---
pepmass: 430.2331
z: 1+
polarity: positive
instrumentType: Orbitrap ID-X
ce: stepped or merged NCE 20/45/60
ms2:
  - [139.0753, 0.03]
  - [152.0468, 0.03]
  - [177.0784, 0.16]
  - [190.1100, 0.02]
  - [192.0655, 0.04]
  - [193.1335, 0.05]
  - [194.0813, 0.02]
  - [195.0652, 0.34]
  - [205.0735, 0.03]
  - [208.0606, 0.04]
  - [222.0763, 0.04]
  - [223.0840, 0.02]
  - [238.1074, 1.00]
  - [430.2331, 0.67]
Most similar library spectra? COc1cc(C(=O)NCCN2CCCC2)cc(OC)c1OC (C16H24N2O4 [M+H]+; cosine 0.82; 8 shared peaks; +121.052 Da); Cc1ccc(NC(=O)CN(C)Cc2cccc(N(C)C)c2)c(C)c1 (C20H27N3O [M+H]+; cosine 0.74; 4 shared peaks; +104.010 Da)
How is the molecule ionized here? [M+H]+
Empirical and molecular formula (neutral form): C23H31N3O5
Which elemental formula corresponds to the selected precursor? C23H32N3O5+
What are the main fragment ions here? 238.1074 C12H16NO4+, 222.0763 C11H12NO4+, 208.0606 C10H10NO4+, 195.0652 C10H11O4+, 193.1335 C11H17N2O+, 192.0655 C10H10NO3+, 177.0784 C10H11NO2+, 152.0468 C8H8O3+
Connectivity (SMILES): COc1ccccc1N1CCN(CCNC(=O)c2cc(OC)c(OC)c(OC)c2)CC1
